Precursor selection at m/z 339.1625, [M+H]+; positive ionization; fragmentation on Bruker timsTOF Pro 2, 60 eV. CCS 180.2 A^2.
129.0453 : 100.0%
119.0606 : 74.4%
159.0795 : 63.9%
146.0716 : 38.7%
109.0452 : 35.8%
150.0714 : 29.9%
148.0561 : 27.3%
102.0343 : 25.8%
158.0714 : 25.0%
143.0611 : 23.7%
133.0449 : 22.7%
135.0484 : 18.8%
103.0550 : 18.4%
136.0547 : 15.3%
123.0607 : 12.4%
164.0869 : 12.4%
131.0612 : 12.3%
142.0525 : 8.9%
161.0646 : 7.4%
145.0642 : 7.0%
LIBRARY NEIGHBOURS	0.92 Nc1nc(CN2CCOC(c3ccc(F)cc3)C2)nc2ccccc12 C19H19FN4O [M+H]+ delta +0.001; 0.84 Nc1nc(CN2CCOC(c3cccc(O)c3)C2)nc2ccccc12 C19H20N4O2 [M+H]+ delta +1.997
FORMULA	C19H19FN4O
FRAGMENTS	159.0795 C11H11O+; 158.0714 C9H8N3+; 150.0714 C9H9FN+; 148.0561 C9H7FN+; 146.0716 C8H8N3+; 135.0484 C8H6FN+; 133.0449 C9H6F+; 109.0452 C7H6F+
SMILES	Nc1nc(CN2CCOC(c3cccc(F)c3)C2)nc2ccccc12
